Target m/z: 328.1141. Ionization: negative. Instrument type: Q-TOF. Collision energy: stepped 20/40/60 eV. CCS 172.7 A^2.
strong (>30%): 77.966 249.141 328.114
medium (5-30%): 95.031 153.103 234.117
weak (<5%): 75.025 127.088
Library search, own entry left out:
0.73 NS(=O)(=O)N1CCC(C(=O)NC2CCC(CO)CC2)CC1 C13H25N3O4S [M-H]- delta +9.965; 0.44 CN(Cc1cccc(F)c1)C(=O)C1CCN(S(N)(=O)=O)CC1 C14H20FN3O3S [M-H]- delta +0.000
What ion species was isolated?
[M-H]-
State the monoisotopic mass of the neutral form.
329.1209
Which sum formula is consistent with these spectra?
C14H20FN3O3S
Proposed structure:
CC(NC(=O)C1CCN(S(N)(=O)=O)CC1)c1cccc(F)c1
